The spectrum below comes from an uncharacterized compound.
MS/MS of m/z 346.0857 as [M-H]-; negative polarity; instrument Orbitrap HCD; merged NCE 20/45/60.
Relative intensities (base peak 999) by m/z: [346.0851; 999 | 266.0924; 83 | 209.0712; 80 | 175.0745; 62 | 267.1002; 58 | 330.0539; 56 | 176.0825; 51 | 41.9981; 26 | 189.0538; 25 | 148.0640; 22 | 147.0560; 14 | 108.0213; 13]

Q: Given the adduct [M-H]-, what is the neutral mass? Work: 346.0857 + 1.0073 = 347.0930 Da.
41 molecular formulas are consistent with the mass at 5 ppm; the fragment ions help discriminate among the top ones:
C10H18N7O3PS +0.1 ppm, 100%
C11H18ClN7O2S -0.4 ppm, 100%
C16H17N3O4S -2.9 ppm, 100%
Result: C16H17N3O4S (-2.9 ppm, RDBE 10). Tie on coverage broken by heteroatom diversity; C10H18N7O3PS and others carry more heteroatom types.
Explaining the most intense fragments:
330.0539 C15H12N3O4S-, loss of CH4
176.0825 C9H10N3O-, loss of C7H6O3S
175.0745 C9H9N3O-, loss of C7H7O3S
The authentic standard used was PFI-1, C16H17N3O4S, SMILES COc1ccccc1S(=O)(=O)Nc1ccc2c(c1)CN(C)C(=O)N2.
Compound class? Benzodiazines
